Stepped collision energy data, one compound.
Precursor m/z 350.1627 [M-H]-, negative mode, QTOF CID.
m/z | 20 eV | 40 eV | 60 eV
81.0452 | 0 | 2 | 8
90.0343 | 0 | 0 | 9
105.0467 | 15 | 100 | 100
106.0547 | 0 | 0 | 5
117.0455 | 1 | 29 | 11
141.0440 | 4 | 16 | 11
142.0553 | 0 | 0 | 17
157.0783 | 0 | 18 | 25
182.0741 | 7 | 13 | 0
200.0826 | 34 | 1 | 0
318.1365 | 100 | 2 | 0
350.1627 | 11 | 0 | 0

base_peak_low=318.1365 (C18H16N5O-); base_peak_high=105.0467 (C6H5N2-)
Peak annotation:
318.1365 C18H16N5O-; 200.0826 C11H10N3O-; 182.0741 C11H8N3-; 157.0783 C10H9N2-; 142.0553 C9H6N2-; 117.0455 C7H5N2-; 105.0467 C6H5N2-
Which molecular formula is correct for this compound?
C19H21N5O2
In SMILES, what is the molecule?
COC1CC(c2ncc[nH]2)N(C(=O)c2ccc(-n3ccc(C)n3)cc2)C1
